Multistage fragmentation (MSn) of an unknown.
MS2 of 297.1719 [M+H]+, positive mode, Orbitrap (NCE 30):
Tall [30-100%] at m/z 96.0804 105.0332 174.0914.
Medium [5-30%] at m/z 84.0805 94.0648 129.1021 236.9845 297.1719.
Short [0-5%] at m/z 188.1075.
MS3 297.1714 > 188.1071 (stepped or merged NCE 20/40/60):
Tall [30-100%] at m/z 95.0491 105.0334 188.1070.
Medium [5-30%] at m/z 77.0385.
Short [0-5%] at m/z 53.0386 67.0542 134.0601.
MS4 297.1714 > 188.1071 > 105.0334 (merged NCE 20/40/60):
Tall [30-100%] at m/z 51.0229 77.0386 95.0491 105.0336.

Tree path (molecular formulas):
C17H21N4O+ -(C5H7N3)-> C12H14NO+ -(C5H9N)-> C7H5O+
What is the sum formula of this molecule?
C17H20N4O
Elucidated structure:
O=C(c1ccccc1)N1CCC(Cn2cc(C3CC3)nn2)C1
